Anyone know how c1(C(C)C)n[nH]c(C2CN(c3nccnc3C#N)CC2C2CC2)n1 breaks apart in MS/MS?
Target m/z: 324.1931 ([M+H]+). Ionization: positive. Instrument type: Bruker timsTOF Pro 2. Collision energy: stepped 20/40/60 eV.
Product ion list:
strong (>30%): 192.150 [C11H18N3+] 324.194 [C17H22N7+]
medium (5-30%): 112.087 [C5H10N3+] 125.095 [C6H11N3+] 133.051 [C6H5N4+] 138.103 [C7H12N3+] 150.103 [C8H12N3+] 162.103 [C9H12N3+] 171.068 [C9H7N4+] 176.119 [C10H14N3+] 196.087 [C12H10N3+] 204.150 [C12H18N3+] 213.114 [C12H13N4+]
weak (<5%): 79.029 [C4H3N2+] 135.080 [C7H9N3+] 144.056 [C8H6N3+]
